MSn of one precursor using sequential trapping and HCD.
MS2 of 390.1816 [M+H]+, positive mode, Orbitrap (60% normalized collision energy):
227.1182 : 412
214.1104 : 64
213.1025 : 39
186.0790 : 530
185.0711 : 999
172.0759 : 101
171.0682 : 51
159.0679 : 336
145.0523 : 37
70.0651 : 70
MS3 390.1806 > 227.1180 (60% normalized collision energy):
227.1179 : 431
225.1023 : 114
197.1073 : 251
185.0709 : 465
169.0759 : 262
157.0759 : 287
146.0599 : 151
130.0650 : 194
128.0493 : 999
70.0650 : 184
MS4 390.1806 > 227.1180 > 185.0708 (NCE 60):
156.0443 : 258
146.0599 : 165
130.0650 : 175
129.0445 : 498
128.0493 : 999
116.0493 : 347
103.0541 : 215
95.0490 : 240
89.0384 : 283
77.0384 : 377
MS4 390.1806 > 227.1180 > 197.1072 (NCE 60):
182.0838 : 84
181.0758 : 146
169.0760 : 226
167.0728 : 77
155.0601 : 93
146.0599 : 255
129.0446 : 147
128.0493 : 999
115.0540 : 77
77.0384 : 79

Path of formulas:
C23H24N3O3+ -(C9H9NO2)-> C14H15N2O+ -(C3H6)-> C11H9N2O+
C23H24N3O3+ -(C9H9NO2)-> C14H15N2O+ -(CH2O)-> C13H13N2+
Chemical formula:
C23H23N3O3
Write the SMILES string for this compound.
CC(=O)c1ccc(NC(=O)COc2cccc3ccc(N4CCCC4)nc23)cc1
